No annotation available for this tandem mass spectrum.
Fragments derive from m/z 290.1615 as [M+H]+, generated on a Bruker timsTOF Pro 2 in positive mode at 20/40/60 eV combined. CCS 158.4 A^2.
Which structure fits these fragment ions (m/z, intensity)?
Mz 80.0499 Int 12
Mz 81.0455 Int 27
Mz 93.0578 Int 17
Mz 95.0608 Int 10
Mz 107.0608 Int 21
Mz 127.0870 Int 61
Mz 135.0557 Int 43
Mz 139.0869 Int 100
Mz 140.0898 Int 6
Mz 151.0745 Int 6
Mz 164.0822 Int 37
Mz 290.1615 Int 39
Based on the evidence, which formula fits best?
C14H19N5O2
What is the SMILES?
N(Cc1cnn(CCOC)c1)C(=O)NCc1ccncc1
